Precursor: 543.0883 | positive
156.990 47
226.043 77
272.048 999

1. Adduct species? [2M+H]+
2. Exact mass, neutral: 271.0411
3. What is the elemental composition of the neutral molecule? C12H11ClFNO3
4. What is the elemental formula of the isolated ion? C24H23Cl2F2N2O6+
5. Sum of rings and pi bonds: 7
6. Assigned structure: O=C(O)C1CCCN1C(=O)c1cccc(F)c1Cl
7. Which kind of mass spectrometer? Bruker timsTOF Pro 2
8. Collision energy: 20 eV
9. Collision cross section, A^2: 210.3
